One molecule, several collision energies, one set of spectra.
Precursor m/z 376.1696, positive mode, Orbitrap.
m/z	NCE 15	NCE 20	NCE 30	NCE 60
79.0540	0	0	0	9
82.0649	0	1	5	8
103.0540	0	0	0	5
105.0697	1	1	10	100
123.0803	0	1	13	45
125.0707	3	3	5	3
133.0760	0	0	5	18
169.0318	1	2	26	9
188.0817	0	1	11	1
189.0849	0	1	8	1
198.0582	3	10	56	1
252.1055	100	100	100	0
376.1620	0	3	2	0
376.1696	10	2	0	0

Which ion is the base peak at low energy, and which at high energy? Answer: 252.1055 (C13H18NO2S+) and 105.0697 (C8H9+), respectively.
adduct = [M+H]+
formula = C19H25N3O3S
smiles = Cc1ccc(C)c(S(=O)(=O)N2CCCC(Oc3cc(C)nc(C)n3)C2)c1
